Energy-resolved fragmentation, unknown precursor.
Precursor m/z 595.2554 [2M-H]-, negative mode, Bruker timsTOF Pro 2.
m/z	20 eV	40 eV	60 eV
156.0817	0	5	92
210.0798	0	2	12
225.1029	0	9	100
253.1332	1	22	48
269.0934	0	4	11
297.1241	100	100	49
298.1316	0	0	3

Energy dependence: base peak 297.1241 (C17H17N2O3-) at low CE -> 225.1029 (C14H13N2O-) at high CE.
Exercise: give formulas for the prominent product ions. 297.1241 C17H17N2O3-; 269.0934 C15H13N2O3-; 253.1332 C16H17N2O-; 225.1029 C14H13N2O-; 210.0798 C13H10N2O-; 156.0817 C11H10N-
MolecularFormula: C17H18N2O3
Top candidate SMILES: Cc1ccc2cc(C(=O)NC3(C(=O)O)CCC3)c(C)nc2c1
